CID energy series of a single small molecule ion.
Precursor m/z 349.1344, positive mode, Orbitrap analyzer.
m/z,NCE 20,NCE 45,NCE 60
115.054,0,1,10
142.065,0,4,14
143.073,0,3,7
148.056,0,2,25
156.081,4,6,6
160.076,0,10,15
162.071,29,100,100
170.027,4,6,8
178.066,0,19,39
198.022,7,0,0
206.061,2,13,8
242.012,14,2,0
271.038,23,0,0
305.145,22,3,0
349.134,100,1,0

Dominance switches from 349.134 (C21H18FN2O2+) to 162.071 (C10H9FN+) across the collision energy range.
{"adduct": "[M+H]+", "fragments": "305.145 C20H18FN2+; 206.061 C11H9FNO2+; 178.066 C10H9FNO+; 162.071 C10H9FN+; 160.076 C10H10NO+; 148.056 C9H7FN+; 142.065 C10H8N+", "formula": "C21H17FN2O2", "smiles": "Cc1c(Cc2ccc3ccccc3n2)c2cc(F)ccc2n1CC(=O)O"}
